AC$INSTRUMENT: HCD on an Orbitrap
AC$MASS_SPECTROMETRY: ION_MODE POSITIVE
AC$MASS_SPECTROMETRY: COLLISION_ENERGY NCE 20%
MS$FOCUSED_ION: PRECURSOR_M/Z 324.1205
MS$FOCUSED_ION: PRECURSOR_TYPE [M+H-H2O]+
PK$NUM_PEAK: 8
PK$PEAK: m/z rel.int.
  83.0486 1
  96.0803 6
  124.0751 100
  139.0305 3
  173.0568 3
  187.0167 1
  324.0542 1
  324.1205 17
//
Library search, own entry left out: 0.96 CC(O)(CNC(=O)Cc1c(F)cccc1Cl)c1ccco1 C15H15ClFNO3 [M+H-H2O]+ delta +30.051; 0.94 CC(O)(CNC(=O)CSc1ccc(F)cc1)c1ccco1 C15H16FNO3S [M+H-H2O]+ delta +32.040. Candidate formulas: C17H18F3NO3 (-0.3 ppm), C15H20F5NS (+0.4 ppm), C11H20FN3O8 (+1.0 ppm), C12H16FN7O4 (-2.9 ppm); 34 CHNOPSFCl formulas within 5 ppm. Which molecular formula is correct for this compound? C17H18F3NO3. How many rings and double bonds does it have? 8. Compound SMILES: CC(O)(CNC(=O)CCc1ccc(C(F)(F)F)cc1)c1ccco1.
